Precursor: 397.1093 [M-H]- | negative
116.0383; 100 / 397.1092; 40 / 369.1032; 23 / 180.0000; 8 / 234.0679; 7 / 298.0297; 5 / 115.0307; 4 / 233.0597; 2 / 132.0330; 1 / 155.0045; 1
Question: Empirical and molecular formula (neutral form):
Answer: C18H18N6O3S
Question: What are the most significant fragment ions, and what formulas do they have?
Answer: 116.0383 C7H4N2-; 115.0307 C7H3N2-
Question: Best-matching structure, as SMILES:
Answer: O=C(c1ccccc1NS(=O)(=O)c1cccc(-n2cnnn2)c1)N1CCCC1
Question: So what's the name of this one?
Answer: N-[2-(pyrrolidine-1-carbonyl)phenyl]-3-(1H-1,2,3,4-tetrazol-1-yl)benzene-1-sulfonamide
Question: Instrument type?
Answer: Bruker timsTOF Pro 2
Question: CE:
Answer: 20/40/60 eV combined
Question: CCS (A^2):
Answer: 187.9
